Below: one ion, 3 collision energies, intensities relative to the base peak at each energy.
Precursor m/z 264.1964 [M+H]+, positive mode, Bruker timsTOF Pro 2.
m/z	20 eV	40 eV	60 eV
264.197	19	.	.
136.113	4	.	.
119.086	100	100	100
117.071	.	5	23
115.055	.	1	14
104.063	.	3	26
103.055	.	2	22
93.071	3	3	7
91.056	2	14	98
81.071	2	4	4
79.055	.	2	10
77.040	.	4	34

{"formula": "C16H25NO2", "smiles": "Cc1cccc(C)c1CNC1(CCO)CCOCC1"}
